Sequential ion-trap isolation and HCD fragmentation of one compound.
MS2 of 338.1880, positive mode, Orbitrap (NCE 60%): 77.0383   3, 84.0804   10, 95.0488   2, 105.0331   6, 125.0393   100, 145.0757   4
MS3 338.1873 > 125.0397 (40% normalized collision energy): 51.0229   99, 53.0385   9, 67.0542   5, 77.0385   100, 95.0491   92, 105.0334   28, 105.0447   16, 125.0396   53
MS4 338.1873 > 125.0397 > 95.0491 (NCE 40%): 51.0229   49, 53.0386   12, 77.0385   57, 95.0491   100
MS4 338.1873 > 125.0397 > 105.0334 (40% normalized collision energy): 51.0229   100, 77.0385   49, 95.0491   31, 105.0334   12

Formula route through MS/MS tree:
C17H25FN3O3+ -(C10H19N3O2)-> C7H6FO+ -(FH)-> C7H5O+
Q: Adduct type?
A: [M+H]+
Q: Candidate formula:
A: C17H24FN3O3
Q: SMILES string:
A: CCOc1ccc(CNC(=O)N2CCCC(C(=O)NC)C2)cc1F
